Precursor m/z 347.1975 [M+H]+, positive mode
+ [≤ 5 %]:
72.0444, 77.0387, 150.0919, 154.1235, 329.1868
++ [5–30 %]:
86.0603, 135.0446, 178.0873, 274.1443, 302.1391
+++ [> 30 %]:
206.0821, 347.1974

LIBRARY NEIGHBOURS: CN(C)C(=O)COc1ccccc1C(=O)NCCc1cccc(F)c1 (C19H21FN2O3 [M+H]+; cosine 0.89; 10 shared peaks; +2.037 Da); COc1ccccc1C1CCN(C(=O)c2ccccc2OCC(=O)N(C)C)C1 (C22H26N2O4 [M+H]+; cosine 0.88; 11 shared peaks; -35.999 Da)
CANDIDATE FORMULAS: C11H28ClFN6O3 (+2.0 ppm), C18H31ClO4 (-2.5 ppm), C19H26N2O4 (+2.8 ppm); 39 CHNOPSFCl formulas within 10 ppm
FORMULA: C19H26N2O4
SMILES: CN(C)C(=O)COc1ccccc1C(=O)N1CCCC2(CCOC2)C1
INSTRUMENT: Bruker timsTOF Pro 2
COLLISION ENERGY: stepped 20/40/60 eV
CCS: 181.7
